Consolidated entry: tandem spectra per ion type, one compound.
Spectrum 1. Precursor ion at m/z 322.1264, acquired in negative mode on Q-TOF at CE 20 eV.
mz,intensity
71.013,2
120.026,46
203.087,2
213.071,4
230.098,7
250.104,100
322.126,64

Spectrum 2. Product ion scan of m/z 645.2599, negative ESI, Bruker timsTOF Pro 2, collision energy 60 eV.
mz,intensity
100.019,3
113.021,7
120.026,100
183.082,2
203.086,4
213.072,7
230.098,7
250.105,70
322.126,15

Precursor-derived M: 323.1337 from 322.1264 as [M-H]-; 323.1336 from 645.2599 as [2M-H]-.
Question: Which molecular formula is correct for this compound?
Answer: C17H19F2NO3
Question: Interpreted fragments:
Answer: from the [2M-H]- precursor, 322.126 C17H18F2NO3-, 250.105 C14H14F2NO-, 230.098 C14H13FNO-, 213.072 C14H10FO-, 120.026 C7H3FN-
Question: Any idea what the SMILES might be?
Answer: O=C(O)CCN(Cc1cccc(F)c1F)C(=O)C1C2CCCC21
